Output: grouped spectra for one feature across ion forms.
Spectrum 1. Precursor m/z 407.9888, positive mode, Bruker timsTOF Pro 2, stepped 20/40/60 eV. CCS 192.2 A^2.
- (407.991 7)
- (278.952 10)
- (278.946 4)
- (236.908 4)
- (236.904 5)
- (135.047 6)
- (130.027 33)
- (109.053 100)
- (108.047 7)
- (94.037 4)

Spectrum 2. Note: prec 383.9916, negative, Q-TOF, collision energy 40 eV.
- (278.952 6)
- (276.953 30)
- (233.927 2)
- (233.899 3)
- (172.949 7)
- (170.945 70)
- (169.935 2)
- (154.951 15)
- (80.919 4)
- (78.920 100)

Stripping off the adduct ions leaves 384.9996 from 407.9888 as [M+Na]+; 384.9989 from 383.9916 as [M-H]-.
Q: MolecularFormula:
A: C15H16BrNO4S
Q: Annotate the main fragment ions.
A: from the [M-H]- precursor, 276.953 C9H10BrO3S-; 170.945 C6H4BrO-; 154.951 C6H4Br-; 78.920 Br-
Q: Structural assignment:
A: CCCOc1cc(S(=O)(=O)Nc2ccccc2O)ccc1Br
